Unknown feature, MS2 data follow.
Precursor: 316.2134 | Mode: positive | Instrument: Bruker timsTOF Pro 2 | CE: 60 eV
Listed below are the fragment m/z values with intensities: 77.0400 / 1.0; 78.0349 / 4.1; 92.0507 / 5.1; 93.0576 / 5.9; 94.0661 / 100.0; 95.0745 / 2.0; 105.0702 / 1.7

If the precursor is [M+H]+, then M = 316.2134 - 1.0073 = 315.2061 Da.
Tolerance 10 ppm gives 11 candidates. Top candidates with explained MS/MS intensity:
C17H25N5O +0.7 ppm, 100%
C14H26FN5O2 -2.9 ppm, 100%
C15H30N3O2P -4.6 ppm, 100%
Equal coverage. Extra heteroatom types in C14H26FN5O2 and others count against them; C17H25N5O stands (+0.7 ppm, RDBE 8).
Subformula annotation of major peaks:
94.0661 C6H8N+, loss of C11H18N4O
93.0576 C6H7N+, loss of C11H19N4O
92.0507 C6H6N+, loss of C11H20N4O
78.0349 C5H4N+, loss of C12H22N4O
Assign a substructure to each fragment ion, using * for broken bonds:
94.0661 *Cc1ccn(C)c1
93.0576 *Cc1ccn(C)c1
92.0507 *Cc1ccn(C)c1
78.0349 *c1ccn(C)c1
Taken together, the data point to CN1C(=O)CCC(CNCc2ccn(C)c2)C1c1nccn1C (C17H25N5O).
